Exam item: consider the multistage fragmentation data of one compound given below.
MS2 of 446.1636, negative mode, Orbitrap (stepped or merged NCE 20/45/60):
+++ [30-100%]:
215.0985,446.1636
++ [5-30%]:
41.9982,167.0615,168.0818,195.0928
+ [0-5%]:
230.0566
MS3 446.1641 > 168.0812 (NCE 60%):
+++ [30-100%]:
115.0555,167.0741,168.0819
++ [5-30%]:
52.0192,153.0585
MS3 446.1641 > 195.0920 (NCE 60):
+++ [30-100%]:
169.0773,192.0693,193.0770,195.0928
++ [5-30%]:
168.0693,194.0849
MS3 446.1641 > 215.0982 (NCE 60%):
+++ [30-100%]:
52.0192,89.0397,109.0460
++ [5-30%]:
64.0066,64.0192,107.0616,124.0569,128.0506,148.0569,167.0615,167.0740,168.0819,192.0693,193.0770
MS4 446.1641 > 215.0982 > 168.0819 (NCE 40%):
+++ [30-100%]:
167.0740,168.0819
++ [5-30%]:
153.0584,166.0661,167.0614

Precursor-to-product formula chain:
C24H21FN5O3- -(C11H10FN3O3)-> C13H11N2-
C24H21FN5O3- -(C11H9N3O3)-> C13H12FN2- -(CH2FN)-> C12H10N-
Which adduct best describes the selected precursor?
[M-H]-
Formula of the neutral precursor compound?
C24H22FN5O3
Connectivity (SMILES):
c1(C2(C)NC(=O)NC2=O)cccc(NC(=O)c2nn(-c3ccc(C)cc3F)c3c2CCC3)c1
